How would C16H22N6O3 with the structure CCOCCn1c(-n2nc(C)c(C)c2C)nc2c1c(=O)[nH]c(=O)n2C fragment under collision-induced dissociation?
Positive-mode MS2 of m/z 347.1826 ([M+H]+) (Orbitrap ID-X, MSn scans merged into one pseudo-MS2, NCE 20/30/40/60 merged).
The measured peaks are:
mz[347.182] = 350
mz[301.141] = 999
mz[258.135] = 79
mz[229.108] = 149
mz[139.086] = 234
mz[123.092] = 265
mz[120.056] = 98
mz[67.029] = 116
